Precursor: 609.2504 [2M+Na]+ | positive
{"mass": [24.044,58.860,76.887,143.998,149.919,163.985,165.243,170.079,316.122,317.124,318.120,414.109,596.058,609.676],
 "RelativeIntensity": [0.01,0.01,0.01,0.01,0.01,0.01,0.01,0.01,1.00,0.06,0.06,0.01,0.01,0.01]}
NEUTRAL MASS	293.1310
FORMULA	C13H19N5OS
GROUPS	amide, pyrazole
SMILES	CCC(CC)n1nc(C(=O)Nc2nnc(C)s2)cc1C
NAME	5-methyl-N-(5-methyl-1,3,4-thiadiazol-2-yl)-1-(pentan-3-yl)-1H-pyrazole-3-carboxamide
INSTRUMENT	Bruker timsTOF Pro 2
COLLISION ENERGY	20 eV
CCS	254.0
